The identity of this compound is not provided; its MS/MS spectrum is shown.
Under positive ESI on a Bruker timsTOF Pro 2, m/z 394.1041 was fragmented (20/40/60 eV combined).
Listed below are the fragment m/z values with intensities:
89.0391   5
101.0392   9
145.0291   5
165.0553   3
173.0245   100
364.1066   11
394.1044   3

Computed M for [M+H]+: 394.1041 - 1.0073 = 393.0968
Taking C20H15N3O6 from the 160 candidates at 10 ppm (+1.9 ppm error, RDBE 15).
Explaining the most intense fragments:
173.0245 C10H5O3+, loss of C10H11N3O3
145.0291 C9H5O2+, loss of C11H11N3O4
101.0392 C8H5+, loss of C12H11N3O6
89.0391 C7H5+, loss of C13H11N3O6
Proposed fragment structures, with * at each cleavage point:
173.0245 *C(=O)c1cc2ccccc2oc1=O
145.0291 *c1cc2ccccc2oc1=O
The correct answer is N-[4-(3,4-dimethoxyphenyl)-1,2,5-oxadiazol-3-yl]-2-oxo-2H-chromene-3-carboxamide, C20H15N3O6, SMILES COc1ccc(-c2nonc2NC(=O)c2cc3ccccc3oc2=O)cc1OC.
